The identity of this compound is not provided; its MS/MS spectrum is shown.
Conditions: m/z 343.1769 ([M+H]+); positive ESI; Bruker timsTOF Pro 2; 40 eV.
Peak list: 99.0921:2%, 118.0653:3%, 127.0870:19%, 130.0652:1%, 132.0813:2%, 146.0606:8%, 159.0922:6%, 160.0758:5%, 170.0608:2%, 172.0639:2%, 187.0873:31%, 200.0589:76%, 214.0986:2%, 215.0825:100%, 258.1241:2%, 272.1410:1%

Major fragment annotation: 215.0825 C12H11N2O2+, 200.0589 C11H8N2O2+, 187.0873 C11H11N2O+, 159.0922 C10H11N2+, 127.0870 C6H11N2O+. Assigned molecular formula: C18H22N4O3. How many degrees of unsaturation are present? 10. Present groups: amide, lactam, methoxy, benzene ring, piperazine, pyrazole. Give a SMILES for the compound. COc1ccccc1-c1nn(C)cc1C(=O)N1CCN(C)C(=O)C1C.
